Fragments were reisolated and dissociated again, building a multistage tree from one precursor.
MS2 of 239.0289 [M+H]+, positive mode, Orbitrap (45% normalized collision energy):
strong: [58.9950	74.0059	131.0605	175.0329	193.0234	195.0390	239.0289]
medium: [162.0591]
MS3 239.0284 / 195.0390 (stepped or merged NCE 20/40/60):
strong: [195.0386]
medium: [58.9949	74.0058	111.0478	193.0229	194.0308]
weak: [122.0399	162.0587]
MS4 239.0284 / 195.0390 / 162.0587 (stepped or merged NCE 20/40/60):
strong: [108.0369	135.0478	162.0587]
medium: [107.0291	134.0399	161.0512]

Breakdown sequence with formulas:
C10H8FN2O2S+, minus CO2 gives C9H8FN2S+, minus HS gives C9H7FN2+
Candidate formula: C10H7FN2O2S
Enter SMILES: O=C(O)c1ccc(Nc2nccs2)cc1F
Which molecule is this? 2-fluoro-4-[(1,3-thiazol-2-yl)amino]benzoic acid
